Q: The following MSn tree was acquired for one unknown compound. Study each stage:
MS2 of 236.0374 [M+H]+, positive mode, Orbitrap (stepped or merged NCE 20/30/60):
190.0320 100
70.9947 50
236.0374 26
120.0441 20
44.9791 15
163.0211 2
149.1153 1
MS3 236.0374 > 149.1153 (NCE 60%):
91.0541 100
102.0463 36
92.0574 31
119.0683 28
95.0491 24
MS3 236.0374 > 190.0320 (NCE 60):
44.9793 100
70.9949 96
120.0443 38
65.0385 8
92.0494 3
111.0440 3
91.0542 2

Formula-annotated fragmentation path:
C11H10NO3S+ -(CH2O2)-> C10H8NOS+
formula	C11H9NO3S
smiles	O=C(O)Cc1csc(-c2ccc(O)cc2)n1
